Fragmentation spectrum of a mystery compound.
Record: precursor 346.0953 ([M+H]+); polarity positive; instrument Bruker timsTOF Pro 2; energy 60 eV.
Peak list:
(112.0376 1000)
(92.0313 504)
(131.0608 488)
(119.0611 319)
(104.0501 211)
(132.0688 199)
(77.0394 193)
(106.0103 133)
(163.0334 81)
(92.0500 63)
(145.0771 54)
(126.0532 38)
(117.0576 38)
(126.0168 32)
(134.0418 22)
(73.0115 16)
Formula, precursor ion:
C13H15F3N5OS+
Annotate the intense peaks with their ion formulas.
126.0532 C4H7F3N+, 126.0168 C3H3F3NO+, 112.0376 C3H5F3N+, 106.0103 C3H2F2NO+, 92.0313 C3H4F2N+
Annotate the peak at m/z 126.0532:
C4H7F3N+
Deduce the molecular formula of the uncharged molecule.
C13H14F3N5OS
Compute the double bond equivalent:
8
What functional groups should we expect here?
amide; thioether; benzene ring; trifluoromethyl
Which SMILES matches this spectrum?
CC(SCc1nnnn1-c1ccccc1)C(=O)NCC(F)(F)F
